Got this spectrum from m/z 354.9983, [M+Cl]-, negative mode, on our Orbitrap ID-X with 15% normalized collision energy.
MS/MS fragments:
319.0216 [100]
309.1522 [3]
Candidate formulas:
C14H12N2O3S2 (-0.1 ppm), C15H5FN6S (+2.7 ppm), C14H10ClFN4S (-3.0 ppm); 47 CHNOPSFCl formulas within 5 ppm
Formula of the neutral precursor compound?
C14H12N2O3S2
Please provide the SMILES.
c1cc(Nc2nc(-c3ccoc3)cs2)ccc1S(C)(=O)=O
